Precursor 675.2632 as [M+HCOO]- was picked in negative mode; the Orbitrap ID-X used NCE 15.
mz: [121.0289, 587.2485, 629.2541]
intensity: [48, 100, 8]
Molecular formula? C33H42O12. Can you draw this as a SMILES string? CC(=O)OC1CC2(O)C(OC(=O)c3ccccc3)C3C4(OC(C)=O)COC4CC(O)C3(C)C(O)C(OC(C)=O)C(=C1C)C2(C)C. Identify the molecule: 9-Dihydro-13-acetylbaccatin III. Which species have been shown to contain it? Taxus wallichiana.
